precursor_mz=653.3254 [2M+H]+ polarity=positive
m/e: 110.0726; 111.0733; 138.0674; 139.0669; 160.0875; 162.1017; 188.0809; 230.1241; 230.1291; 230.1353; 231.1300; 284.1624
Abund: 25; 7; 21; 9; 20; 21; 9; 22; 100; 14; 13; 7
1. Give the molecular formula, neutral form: C15H18N8O
2. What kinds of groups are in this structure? amide; benzene ring
3. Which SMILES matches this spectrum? n1(-c2cc(NC(=O)CCCn3cncn3)ccc2C)nnnc1C
4. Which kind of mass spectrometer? Bruker timsTOF Pro 2
5. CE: 60 eV
6. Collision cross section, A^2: 235.8
